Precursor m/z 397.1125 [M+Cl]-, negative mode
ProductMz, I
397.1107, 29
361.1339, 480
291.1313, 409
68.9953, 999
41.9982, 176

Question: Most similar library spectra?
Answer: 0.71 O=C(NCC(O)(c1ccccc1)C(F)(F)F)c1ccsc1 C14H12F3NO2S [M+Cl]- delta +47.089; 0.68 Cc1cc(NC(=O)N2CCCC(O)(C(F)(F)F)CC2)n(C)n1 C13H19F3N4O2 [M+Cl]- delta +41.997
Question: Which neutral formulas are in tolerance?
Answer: C14H20F6N2O2 (+0.6 ppm), C23H23O2P (-1.3 ppm), C17H20ClFN6 (+2.5 ppm); 49 CHNOPSFCl formulas within 5 ppm
Question: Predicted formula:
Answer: C14H20F6N2O2
Question: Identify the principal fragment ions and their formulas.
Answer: 361.1339 C14H19F6N2O2-, 291.1313 C11H17F6N2-, 68.9953 CF3-, 41.9982 CNO-
Question: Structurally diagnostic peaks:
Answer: 41.9982 = cyanate
Question: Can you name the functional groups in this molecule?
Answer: amide, trifluoromethyl
Question: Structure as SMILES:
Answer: CC1(C)CC(NC(=O)C(F)(F)F)CC(C)(CNC(=O)C(F)(F)F)C1
Question: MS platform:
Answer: Orbitrap ID-X, MSn scans merged into one pseudo-MS2
Question: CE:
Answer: stepped or merged NCE 15/20/40/60
